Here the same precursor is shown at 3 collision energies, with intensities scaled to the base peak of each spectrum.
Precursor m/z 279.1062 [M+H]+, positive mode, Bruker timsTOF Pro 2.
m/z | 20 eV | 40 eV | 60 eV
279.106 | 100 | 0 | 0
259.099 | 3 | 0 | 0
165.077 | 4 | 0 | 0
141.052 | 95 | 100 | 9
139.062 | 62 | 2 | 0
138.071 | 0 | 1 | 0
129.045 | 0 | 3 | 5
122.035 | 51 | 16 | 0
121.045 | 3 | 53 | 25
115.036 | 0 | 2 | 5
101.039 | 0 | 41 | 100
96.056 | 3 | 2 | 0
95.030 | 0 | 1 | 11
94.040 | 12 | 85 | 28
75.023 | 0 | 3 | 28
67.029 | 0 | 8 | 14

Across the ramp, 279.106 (C13H13F2N4O+) is the base peak at the low end and 101.039 (C8H5+) at the high end.
Q: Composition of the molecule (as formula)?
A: C13H12F2N4O
Q: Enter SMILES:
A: CC(NC(=O)c1nccnc1N)c1ccc(F)cc1F
Q: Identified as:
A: 3-amino-N-[1-(2,4-difluorophenyl)ethyl]pyrazine-2-carboxamide
